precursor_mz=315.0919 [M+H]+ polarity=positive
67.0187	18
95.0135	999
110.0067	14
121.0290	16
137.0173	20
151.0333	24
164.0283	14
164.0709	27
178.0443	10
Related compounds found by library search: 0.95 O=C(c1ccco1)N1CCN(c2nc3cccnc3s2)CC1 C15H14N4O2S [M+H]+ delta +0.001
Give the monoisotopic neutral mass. 314.0837
Formulas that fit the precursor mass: C15H14N4O2S (+2.8 ppm), C7H10F4N8O2 (-5.3 ppm), C11H20ClFN2O3S (-6.7 ppm), C14H18O6S (+7.0 ppm), C11H18Cl2F2N4 (-9.7 ppm); 65 CHNOPSFCl formulas within 10 ppm
Candidate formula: C15H14N4O2S
Parent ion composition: C15H15N4O2S+
Functional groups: amide, pyridine, piperazine, furan, thiazole
In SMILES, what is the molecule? O=C(c1ccoc1)N1CCN(c2nc3cccnc3s2)CC1
Which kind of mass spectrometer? Bruker timsTOF Pro 2
Energy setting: 60 eV
Collision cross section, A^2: 176.2
